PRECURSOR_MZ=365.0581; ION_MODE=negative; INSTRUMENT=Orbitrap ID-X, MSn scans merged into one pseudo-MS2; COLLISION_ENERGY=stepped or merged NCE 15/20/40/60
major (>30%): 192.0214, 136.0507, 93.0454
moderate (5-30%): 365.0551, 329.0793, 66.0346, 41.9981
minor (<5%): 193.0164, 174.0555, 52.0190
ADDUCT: [M+Cl]-
FORMULA: C16H15ClN4O2
PRECURSOR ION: C16H15Cl2N4O2-
FRAGMENTS: 192.0214 C10H7ClNO-; 93.0454 C5H5N2-; 66.0346 C4H4N-; 41.9981 CNO-
SMILES: O=C(Nc1cccnc1)NC1CC(=O)N(c2ccc(Cl)cc2)C1
